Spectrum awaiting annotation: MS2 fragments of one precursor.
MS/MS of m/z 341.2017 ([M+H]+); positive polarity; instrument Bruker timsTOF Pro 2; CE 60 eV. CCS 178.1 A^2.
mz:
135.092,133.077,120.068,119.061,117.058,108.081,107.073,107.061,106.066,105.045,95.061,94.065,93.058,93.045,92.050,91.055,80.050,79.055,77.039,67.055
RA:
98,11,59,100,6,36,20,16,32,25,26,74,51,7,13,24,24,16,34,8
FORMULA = C16H28N4O2S
SMILES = CN(CC1CCCN(Cc2cnn(C)c2C2CC2)C1)S(C)(=O)=O
